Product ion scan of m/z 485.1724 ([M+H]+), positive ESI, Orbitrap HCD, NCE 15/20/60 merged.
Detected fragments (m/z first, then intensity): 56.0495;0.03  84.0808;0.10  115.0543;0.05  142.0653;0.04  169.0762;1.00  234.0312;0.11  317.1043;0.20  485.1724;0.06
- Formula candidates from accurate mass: C19H30ClF5O6 (0.0 ppm), C14H30ClN10O3PS (+0.4 ppm), C24H23F3N6S (-1.2 ppm), C22H26F2N2O8 (-1.2 ppm), C21H25ClN10S (-4.5 ppm); 182 CHNOPSFCl formulas within 5 ppm
- Elemental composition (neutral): C24H23F3N6S
- Indicative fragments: 84.0808 = tetrahydropyridinium (piperidine type)
- What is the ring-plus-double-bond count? 15
- Candidate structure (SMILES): Cc1c(CN2CCC(Nc3ncnc4sc(CC(F)(F)F)cc34)CC2)ccc2[nH]c(C#N)cc12
